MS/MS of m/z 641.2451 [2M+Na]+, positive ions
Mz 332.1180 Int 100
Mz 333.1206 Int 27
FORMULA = C18H16FN3O
PRECURSOR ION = C36H32F2N6NaO2+
INSTRUMENT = Bruker timsTOF Pro 2
COLLISION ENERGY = 20 eV
CCS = 238.7
